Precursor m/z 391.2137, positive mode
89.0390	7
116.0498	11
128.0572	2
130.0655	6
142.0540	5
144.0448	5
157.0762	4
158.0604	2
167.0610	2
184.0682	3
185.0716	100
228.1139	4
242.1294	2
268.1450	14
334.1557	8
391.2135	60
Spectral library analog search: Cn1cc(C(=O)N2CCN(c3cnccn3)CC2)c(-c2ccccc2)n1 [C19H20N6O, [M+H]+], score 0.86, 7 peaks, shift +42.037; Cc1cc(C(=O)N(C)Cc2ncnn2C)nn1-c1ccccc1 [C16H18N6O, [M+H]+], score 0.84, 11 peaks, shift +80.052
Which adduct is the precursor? [M+H]+
Chemical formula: C23H26N4O2
Precursor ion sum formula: C23H27N4O2+
Peak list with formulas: 334.1557 C20H20N3O2+; 268.1450 C16H18N3O+; 185.0716 C11H9N2O+; 116.0498 C8H6N+; 89.0390 C7H5+
List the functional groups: amide, methoxy, aniline nitrogen, benzene ring, piperazine, pyrazole
Assigned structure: COc1cccc(N2CCN(C(=O)c3cc(C)n(-c4ccccc4)n3)CC2C)c1
Instrument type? Bruker timsTOF Pro 2
CE: 20/40/60 eV combined
CCS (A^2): 193.6
